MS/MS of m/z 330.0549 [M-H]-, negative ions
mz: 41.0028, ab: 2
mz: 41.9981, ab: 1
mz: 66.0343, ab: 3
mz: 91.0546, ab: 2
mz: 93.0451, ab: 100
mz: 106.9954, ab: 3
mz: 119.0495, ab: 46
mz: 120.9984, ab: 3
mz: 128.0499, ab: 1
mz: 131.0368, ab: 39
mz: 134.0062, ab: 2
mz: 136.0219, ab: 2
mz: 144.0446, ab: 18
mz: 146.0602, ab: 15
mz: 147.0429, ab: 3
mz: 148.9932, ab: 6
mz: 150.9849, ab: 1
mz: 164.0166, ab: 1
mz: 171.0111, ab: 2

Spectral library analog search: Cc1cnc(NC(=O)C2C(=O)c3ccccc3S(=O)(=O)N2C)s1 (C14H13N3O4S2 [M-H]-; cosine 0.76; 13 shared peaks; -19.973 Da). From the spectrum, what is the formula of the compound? C15H13N3O4S. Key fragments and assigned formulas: 131.0368 C8H5NO-, 119.0495 C8H7O-, 93.0451 C5H5N2-. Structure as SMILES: CN1C(C(=O)Nc2ccccn2)=C(O)c2ccccc2S1(=O)=O. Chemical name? piroxicam. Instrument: Orbitrap ID-X. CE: NCE 60%.
